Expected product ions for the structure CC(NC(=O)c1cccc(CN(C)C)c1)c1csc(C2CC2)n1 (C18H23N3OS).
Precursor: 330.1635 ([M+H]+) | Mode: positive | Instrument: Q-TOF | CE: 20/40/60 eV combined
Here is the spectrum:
m/z 85.0112  8, 91.0550  11, 119.0502  18, 124.0225  2, 134.0607  6, 152.0537  100, 162.0921  2, 179.1185  19, 330.1644  18
CCS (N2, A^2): 184.9
